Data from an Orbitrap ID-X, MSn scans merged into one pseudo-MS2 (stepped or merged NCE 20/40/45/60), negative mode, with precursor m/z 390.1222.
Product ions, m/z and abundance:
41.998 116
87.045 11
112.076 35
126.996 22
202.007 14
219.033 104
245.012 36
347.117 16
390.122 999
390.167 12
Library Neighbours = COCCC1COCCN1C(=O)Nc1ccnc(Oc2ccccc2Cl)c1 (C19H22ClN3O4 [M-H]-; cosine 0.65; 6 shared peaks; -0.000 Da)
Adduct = [M-H]-
Formula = C19H22ClN3O4
Rdbe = 10
Groups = alcohol, methoxy, urea, benzene ring, pyridine, piperidine, aryl chloride
Smiles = COCC1(O)CCN(C(=O)Nc2ccnc(Oc3ccccc3Cl)c2)CC1
